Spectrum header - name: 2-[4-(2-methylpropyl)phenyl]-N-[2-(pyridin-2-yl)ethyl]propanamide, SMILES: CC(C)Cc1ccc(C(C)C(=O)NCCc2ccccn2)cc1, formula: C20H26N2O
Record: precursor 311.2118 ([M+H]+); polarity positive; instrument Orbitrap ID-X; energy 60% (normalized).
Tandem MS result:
| m/z | rel. int. |
|---|---|
| 106.065 | 999 |
| 161.133 | 416 |
| 119.085 | 300 |
| 105.070 | 142 |
| 57.070 | 107 |
| 117.070 | 100 |
| 123.092 | 52 |
| 91.054 | 52 |
| 94.065 | 51 |
| 80.049 | 23 |
